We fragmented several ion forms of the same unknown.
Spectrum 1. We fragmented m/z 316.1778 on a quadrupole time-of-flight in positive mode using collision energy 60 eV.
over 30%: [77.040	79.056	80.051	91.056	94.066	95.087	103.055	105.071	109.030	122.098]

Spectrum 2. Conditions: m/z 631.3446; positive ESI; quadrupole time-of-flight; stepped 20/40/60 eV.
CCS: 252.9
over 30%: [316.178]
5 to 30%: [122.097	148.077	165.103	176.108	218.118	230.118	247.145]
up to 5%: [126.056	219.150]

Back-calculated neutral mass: 315.1705 from 316.1778 as [M+H]+, 315.1687 from 631.3446 as [2M+H]+.
formula	C16H21N5O2
fragments	from the [M+H]+ precursor, 109.030 C6H5O2+, 105.071 C8H9+, 94.066 C6H8N+, 79.056 C6H7+, 77.040 C6H5+
smiles	NC1CC12CCC(NC(=O)c1ccc(Cn3ccnn3)o1)CC2
